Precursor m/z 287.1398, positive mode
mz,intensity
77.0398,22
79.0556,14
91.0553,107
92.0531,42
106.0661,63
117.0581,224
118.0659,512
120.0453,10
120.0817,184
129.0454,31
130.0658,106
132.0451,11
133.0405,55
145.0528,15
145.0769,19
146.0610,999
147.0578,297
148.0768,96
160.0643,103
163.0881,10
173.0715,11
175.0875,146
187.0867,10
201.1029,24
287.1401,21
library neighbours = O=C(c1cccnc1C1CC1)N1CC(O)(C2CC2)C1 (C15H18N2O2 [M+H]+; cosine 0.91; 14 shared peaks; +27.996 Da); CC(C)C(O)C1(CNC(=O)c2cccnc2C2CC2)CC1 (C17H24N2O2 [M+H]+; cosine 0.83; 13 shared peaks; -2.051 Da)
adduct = [M+H]+
formula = C16H18N2O3
precursor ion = C16H19N2O3+
smiles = O=C(O)C1C2CCN(C(=O)c3cccnc3C3CC3)CC21
instrument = Bruker timsTOF Pro 2
collision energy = 40 eV
ccs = 169.7
